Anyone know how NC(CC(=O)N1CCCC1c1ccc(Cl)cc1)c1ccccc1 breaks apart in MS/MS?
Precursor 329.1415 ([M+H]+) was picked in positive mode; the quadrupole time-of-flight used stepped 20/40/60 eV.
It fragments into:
strong (>30%): 208.053 [C11H11ClNO+] 180.058 [C10H11ClN+] 165.047 [C10H10Cl+] 130.078 [C10H10+] 129.071 [C10H9+] 125.016 [C7H6Cl+]
medium (5-30%): 224.084 [C12H15ClNO+] 106.066 [C7H8N+]
